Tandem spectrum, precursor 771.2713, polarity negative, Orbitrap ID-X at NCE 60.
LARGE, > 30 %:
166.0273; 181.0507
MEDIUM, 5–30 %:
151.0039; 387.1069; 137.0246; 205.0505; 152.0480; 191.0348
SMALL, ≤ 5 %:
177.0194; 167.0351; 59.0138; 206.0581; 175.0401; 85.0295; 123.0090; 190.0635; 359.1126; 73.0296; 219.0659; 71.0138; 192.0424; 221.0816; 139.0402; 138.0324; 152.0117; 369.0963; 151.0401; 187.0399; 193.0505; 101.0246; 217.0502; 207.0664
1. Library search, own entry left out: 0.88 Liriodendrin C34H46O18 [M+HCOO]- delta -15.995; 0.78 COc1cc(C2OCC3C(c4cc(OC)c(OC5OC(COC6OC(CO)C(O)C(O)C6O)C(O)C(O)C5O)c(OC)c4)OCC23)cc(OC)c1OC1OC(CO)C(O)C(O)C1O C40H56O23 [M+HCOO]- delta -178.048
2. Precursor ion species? [M+HCOO]-
3. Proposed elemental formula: C34H46O17
4. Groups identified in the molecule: phenol; alcohol; methoxy; glycoside; benzene ring
5. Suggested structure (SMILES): COc1cc(C2OCC3C(c4cc(OC)c(OC5OC(CO)C(O)C(O)C5OC5OC(C)C(O)C(O)C5O)c(OC)c4)OCC23)cc(OC)c1O
